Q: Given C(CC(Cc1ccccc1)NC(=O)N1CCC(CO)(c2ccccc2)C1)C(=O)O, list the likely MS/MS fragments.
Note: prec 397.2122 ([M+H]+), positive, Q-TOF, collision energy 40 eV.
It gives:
91.055 999 C7H7+
117.071 240 C9H9+
128.063 202 C10H8+
143.086 954 C11H11+
158.097 316 C11H12N+
160.113 328 C11H14N+
176.107 195 C11H14NO+
178.123 270 C11H16NO+
CCS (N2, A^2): 195.8
